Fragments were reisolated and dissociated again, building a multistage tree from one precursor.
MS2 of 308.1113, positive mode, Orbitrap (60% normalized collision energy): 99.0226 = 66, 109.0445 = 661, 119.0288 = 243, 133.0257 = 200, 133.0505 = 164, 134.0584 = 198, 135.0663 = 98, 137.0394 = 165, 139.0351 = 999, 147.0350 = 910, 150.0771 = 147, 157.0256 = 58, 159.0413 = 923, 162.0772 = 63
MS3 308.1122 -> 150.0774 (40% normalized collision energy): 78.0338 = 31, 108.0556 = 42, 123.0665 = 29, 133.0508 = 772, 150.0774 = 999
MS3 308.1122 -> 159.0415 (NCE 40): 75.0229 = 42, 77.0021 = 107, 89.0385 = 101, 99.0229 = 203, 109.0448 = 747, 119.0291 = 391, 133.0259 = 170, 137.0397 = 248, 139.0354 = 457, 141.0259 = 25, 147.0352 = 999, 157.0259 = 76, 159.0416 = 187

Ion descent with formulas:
C14H13F3N5+ -(C8H5F3)-> C6H8N5+
C14H13F3N5+ -(C6H7N5)-> C8H6F3+
{"adduct": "[M+H]+", "formula": "C14H12F3N5", "name": "1-methyl-N-[2-(2,3,4-trifluorophenyl)ethyl]-1H-pyrazolo[3,4-d]pyrimidin-4-amine", "smiles": "Cn1ncc2c(NCCc3ccc(F)c(F)c3F)ncnc21"}
